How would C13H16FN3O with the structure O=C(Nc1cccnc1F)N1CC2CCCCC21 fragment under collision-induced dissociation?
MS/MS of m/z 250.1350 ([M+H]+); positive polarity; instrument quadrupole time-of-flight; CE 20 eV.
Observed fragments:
moz = np.array([93.0702,95.0861,112.1130,113.0518,136.0513,138.0925,139.0308,148.0515,156.0577,168.0577,230.1297,250.1353])
h = np.array([2,51,50,3,18,7,100,3,17,54,5,73])
ann = ["C7H9+","C7H11+","C7H14N+","C5H6FN2+","C6H6N3O+","C8H12NO+","C6H4FN2O+","C7H6N3O+","C6H7FN3O+","C7H7FN3O+","C13H16N3O+","C13H17FN3O+"]
Collision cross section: 156.0
